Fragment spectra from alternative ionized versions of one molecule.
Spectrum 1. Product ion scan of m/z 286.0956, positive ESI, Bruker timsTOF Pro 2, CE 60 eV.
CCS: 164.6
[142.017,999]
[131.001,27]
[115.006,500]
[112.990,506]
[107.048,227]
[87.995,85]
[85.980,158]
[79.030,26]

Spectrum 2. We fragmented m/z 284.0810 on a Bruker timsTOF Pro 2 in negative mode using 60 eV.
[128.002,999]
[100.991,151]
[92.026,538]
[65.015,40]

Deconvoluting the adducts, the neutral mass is 285.0883 from 286.0956 as [M+H]+, 285.0883 from 284.0810 as [M-H]-.
1. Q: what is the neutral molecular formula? C12H16ClN3O3
2. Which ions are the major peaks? from the [M-H]- precursor, 128.002 C4H3ClN3-; 92.026 C4H2N3-
3. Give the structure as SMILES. O=C(O)C(CNc1ncc(Cl)cn1)C1CCOCC1
